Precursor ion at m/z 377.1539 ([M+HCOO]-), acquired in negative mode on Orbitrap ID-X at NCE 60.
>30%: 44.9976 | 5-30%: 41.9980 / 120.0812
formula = C18H24N2O2S
smiles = Cc1ccc(NC(=O)NCCC(CCO)c2cccs2)cc1C
